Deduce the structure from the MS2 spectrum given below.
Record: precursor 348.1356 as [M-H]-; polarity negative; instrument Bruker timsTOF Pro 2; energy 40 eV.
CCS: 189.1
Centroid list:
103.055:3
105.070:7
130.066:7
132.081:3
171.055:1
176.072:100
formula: C20H19N3O3
smiles: C1(C(=O)O)Cc2ccccc2CN1C(=O)Cc1nn(C)c2ccccc12
name: 2-[2-(1-methyl-1H-indazol-3-yl)acetyl]-1,2,3,4-tetrahydroisoquinoline-3-carboxylic acid
